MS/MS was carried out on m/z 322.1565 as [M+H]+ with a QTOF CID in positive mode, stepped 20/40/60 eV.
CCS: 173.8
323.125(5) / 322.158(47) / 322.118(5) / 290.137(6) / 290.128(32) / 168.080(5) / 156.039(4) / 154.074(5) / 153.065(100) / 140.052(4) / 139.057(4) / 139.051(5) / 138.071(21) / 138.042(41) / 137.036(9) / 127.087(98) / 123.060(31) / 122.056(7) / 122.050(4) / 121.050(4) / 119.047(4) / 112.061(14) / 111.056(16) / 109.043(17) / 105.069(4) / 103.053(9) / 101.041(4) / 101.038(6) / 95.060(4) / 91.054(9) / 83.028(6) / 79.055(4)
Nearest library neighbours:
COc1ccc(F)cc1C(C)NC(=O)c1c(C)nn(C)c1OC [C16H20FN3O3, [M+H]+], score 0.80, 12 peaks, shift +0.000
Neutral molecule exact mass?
321.1489
Give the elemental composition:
C16H20FN3O3
Substructure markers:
109.043 = fluorobenzyl; 91.054 = benzyl/tropylium
What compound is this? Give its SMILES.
COCc1ccc(CNC(=O)c2c(C)nn(C)c2OC)cc1F
